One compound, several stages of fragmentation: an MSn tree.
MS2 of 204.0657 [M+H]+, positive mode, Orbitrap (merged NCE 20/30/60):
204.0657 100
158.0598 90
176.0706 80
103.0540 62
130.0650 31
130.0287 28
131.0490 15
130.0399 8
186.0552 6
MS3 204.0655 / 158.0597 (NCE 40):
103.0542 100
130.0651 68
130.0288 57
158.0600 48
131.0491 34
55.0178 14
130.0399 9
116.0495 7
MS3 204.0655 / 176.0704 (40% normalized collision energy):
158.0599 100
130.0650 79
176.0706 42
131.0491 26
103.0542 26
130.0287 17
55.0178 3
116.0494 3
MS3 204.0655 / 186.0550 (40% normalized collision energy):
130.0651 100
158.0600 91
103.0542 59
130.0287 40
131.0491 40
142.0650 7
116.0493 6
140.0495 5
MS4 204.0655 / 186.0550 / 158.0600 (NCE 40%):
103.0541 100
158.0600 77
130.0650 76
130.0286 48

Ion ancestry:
C11H10NO3+, minus CH2O2 gives C10H8NO+
C11H10NO3+, minus CO gives C10H10NO2+
C11H10NO3+, minus H2O gives C11H8NO2+, minus CO gives C10H8NO+
Formula	C11H9NO3
Smiles	Cc1c(C(=O)O)[nH]c(=O)c2ccccc12
Name	4-Methyl-1-oxo-1,2-dihydroisoquinoline-3-carboxylic acid
